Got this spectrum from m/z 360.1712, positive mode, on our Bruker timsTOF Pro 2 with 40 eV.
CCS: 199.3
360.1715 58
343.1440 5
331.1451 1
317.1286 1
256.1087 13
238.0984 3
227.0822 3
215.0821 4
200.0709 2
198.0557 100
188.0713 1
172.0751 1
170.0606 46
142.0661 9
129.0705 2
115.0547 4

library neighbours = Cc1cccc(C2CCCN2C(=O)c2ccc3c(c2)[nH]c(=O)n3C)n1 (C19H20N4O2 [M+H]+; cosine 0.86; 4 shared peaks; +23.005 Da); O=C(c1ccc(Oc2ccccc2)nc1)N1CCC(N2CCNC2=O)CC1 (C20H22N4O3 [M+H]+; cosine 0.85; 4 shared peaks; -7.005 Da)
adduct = [M+H]+
candidate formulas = C9H20F3N9O3 (-0.5 ppm), C22H21N3O2 (+1.5 ppm), C18H17N9 (+9.0 ppm), C19H22F5N (-9.2 ppm); 66 CHNOPSFCl formulas within 10 ppm
formula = C22H21N3O2
fragments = 343.1440 C22H19N2O2+, 256.1087 C14H14N3O2+, 238.0984 C14H12N3O+, 215.0821 C12H11N2O2+, 198.0557 C12H8NO2+, 170.0606 C11H8NO+, 142.0661 C10H8N+, 115.0547 C9H7+
smiles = NC1CN(C(=O)c2cccc(Oc3ccncc3)c2)CC1c1ccccc1
name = (3S,4R)-4-phenyl-1-[3-(pyridin-4-yloxy)benzoyl]pyrrolidin-3-amine
